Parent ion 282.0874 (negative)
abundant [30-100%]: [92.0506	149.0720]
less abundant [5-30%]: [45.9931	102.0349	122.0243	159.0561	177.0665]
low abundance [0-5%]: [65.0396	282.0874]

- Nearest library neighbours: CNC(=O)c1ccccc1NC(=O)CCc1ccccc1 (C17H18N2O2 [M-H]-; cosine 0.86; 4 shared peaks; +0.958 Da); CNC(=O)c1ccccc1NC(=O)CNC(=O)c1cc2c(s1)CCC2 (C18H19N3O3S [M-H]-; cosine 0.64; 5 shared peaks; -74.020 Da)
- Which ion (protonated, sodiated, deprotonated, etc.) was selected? [M-H]-
- Monoisotopic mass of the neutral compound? 283.0957
- From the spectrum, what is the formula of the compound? C15H13N3O3
- Deduced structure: CN1C(=O)c2ccccc2NC1c1ccc([N+](=O)[O-])cc1
- Which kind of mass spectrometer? Orbitrap ID-X, MSn scans merged into one pseudo-MS2
- Collision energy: NCE 15/20/40/60 merged
